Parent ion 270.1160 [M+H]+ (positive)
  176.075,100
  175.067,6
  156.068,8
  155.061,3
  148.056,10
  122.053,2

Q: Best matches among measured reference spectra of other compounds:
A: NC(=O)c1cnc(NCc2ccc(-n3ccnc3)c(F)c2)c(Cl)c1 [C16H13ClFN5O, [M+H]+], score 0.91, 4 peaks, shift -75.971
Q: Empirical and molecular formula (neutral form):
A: C14H12FN5
Q: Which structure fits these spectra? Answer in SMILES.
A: Fc1cc(CNc2cnccn2)ccc1-n1ccnc1
Q: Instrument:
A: Bruker timsTOF Pro 2
Q: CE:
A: 40 eV
Q: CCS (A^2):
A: 168.4
